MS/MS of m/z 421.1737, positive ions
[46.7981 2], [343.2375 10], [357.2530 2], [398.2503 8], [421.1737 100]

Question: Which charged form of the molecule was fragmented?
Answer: [M+Na]+
Question: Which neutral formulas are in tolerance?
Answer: C18H22F4N6 (+0.7 ppm), C22H26N2O5 (+0.8 ppm), C20H31O6P (-3.4 ppm); 43 CHNOPSFCl formulas within 5 ppm
Question: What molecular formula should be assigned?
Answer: C22H26N2O5
Question: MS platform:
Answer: Orbitrap ID-X
Question: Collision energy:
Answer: NCE 20%
